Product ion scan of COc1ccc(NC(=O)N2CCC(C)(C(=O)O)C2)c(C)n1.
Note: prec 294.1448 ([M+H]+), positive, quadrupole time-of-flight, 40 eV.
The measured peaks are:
HIGH (>30%): 150.0428 [C7H6N2O2+],165.0663 [C8H9N2O2+] | MID (5-30%): 122.0480 [C6H6N2O+],133.0400 [C7H5N2O+] | LOW (<5%): 105.0451 [C6H5N2+]
Ion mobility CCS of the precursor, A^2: 169.6
